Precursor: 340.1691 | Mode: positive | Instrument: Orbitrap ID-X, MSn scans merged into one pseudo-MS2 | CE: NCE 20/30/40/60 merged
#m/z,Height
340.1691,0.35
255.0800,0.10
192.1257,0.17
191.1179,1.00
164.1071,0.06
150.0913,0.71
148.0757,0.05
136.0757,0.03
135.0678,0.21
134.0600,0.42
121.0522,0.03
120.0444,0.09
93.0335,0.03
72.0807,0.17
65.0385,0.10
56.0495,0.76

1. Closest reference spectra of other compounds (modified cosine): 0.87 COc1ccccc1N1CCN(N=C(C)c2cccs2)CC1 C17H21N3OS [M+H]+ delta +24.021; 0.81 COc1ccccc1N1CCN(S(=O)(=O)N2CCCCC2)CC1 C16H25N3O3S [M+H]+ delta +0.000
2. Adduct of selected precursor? [M+H]+
3. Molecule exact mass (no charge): 339.1617
4. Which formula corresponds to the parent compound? C16H25N3O3S
5. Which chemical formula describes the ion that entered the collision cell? C16H26N3O3S+
6. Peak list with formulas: 192.1257 C11H16N2O+; 191.1179 C11H15N2O+; 150.0913 C9H12NO+; 135.0678 C8H9NO+; 134.0600 C8H8NO+; 72.0807 C4H10N+; 65.0385 C5H5+; 56.0495 C3H6N+
7. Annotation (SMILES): COc1ccccc1N1CCN(S(=O)(=O)N2CCC(C)C2)CC1
